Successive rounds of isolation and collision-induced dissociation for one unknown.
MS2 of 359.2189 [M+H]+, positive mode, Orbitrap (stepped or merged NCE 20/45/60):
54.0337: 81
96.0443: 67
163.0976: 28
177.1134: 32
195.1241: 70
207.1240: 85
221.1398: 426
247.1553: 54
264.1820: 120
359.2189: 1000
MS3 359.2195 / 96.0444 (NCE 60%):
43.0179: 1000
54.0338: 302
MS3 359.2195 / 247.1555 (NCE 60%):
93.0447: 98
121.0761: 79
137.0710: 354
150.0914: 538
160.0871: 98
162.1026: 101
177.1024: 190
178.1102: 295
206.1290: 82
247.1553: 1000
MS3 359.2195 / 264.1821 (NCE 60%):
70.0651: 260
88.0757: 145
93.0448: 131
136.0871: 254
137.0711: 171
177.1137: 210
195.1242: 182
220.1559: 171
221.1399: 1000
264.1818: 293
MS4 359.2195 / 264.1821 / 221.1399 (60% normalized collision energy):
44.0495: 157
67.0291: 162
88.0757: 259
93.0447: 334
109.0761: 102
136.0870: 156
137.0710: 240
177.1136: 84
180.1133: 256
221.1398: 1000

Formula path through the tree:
C18H27N6O2+, minus C13H21N5O gives C5H6NO+
C18H27N6O2+, minus C5H8N2O gives C13H19N4O+
C18H27N6O2+, minus C5H5NO gives C13H22N5O+, minus C2H5N gives C11H17N4O+
Molecular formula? C18H26N6O2. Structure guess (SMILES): Cc1nc(N2CCOCC2)cc(N2CCN(Cc3cnoc3C)CC2)n1.
